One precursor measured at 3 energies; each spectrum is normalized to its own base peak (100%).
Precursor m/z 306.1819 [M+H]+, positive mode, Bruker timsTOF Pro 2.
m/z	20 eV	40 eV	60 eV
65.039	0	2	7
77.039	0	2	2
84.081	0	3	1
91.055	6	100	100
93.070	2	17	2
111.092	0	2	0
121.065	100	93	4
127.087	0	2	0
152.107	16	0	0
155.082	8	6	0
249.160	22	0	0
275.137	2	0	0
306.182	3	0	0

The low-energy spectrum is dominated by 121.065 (C8H9O+), the high-energy spectrum by 91.055 (C7H7+).
Q: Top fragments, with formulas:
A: 249.160 C14H21N2O2+; 152.107 C9H14NO+; 121.065 C8H9O+; 93.070 C7H9+; 91.055 C7H7+
Q: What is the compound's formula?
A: C16H23N3O3
Q: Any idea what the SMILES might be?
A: C1CCNC(=O)C(NC(=O)N(C)Cc2ccccc2OC)C1
Q: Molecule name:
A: 3-[(2-methoxyphenyl)methyl]-3-methyl-1-(2-oxoazepan-3-yl)urea
